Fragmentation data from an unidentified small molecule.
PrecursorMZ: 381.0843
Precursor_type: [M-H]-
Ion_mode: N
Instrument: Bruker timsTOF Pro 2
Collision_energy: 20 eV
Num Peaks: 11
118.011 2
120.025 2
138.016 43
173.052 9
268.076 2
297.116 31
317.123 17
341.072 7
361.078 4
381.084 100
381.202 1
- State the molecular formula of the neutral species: C16H16F2N4O3S
- Connectivity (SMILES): c1(F)cc(C#N)cc(F)c1S(=O)(=O)NC1CCOC1c1cnn(CC)c1
